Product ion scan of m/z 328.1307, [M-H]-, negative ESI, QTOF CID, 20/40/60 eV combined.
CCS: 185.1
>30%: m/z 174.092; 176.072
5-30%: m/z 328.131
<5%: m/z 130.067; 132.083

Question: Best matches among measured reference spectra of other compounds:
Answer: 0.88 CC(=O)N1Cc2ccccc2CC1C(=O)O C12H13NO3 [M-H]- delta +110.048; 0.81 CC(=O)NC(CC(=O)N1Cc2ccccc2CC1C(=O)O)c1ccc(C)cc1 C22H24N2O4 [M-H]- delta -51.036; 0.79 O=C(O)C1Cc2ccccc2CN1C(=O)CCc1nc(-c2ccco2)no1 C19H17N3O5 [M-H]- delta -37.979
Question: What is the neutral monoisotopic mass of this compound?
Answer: 329.1376
Question: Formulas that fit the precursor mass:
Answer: C10H25ClN5O3P (-1.1 ppm), C17H19N3O4 (+1.3 ppm), C15H16FN7O (-6.3 ppm), C13H15N9O2 (+9.4 ppm), C14H29Cl2NOS (+10.0 ppm); 46 CHNOPSFCl formulas within 10 ppm
Question: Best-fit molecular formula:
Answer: C17H19N3O4
Question: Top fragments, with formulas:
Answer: 176.072 C10H10NO2-; 174.092 C11H12NO-; 130.067 C9H8N-
Question: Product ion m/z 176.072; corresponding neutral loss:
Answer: C7H8N2O2
Question: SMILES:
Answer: Cc1noc(CCCC(=O)N2Cc3ccccc3CC2C(=O)O)n1
